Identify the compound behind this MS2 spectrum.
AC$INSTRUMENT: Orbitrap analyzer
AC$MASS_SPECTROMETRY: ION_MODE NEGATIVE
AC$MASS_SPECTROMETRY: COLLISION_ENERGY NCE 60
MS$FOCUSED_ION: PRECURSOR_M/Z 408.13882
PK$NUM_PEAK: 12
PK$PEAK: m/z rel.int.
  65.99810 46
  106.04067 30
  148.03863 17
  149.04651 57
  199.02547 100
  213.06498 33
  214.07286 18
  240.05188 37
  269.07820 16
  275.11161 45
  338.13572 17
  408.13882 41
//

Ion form [M-H]-; neutral M computed as 408.13882 + 1.0073 = 409.1461.
Of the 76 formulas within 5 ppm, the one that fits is C17H18F3N7O2 (-3.2 ppm, RDBE 11).
The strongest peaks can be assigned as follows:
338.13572 C14H15F3N7-, loss of C3H2O2
240.05188 C11H6N5O2-, loss of C6H11F3N2
214.07286 C10H8N5O-, loss of C7H9F3N2O
106.04067 C5H4N3-, loss of C12H13F3N4O2
Our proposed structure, Cc1c(C(=O)N2CCN(CC(F)(F)F)CC2)cnn1-c1nn2cccc2c(=O)[nH]1, matches the formula C17H18F3N7O2.
